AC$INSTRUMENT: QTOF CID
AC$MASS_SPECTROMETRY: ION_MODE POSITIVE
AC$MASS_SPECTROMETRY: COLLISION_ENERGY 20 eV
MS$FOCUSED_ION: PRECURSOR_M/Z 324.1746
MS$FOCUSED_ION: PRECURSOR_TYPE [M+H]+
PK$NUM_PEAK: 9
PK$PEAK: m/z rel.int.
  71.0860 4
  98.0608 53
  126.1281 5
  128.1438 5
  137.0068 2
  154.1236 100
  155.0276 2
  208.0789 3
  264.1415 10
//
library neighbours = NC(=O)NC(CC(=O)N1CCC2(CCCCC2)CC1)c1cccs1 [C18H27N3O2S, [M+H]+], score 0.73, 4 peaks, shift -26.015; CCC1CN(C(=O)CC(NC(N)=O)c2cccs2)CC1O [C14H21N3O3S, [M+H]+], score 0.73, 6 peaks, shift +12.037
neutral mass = 323.1667
candidate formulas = C16H25N3O2S (+1.8 ppm), C17H26NO3P (+7.1 ppm), C16H22FN3O3 (+8.7 ppm); 27 CHNOPSFCl formulas within 10 ppm
formula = C16H25N3O2S
fragments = 264.1415 C15H22NOS+, 154.1236 C9H16NO+, 98.0608 C5H8NO+
smiles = CC(C)CCN(C(=O)CC(NC(N)=O)c1cccs1)C1CC1
